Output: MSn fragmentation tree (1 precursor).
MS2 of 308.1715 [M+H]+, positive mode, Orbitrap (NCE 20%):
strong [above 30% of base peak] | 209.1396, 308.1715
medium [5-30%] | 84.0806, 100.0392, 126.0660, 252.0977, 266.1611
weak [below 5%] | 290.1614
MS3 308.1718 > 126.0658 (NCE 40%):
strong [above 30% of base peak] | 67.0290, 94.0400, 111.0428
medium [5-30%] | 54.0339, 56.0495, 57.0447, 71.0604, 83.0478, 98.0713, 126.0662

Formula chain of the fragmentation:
C14H22N5O3+ -(C9H14N2O2)-> C5H8N3O+
1. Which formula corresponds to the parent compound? C14H21N5O3
2. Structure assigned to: N-(2-{4-[(3-METHOXYPYRAZIN-2-YL)AMINO]PIPERIDIN-1-YL}-2-OXOETHYL)ACETAMIDE
3. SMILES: COc1nccnc1NC1CCN(C(=O)CNC(C)=O)CC1
